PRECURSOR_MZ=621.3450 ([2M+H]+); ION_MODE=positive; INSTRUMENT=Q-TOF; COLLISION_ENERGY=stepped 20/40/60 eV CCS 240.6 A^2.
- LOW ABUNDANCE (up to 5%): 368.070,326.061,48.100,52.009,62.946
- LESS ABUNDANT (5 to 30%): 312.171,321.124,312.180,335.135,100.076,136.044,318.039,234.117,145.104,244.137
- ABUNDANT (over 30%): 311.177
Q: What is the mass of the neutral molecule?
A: 310.1681
Q: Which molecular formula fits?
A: C19H22N2O2
Q: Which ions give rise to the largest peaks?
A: 311.177 C19H23N2O2+, 100.076 C5H10NO+
Q: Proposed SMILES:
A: Cc1ccccc1C1CC(C)N(C(=O)c2ccn(C)c(=O)c2)C1
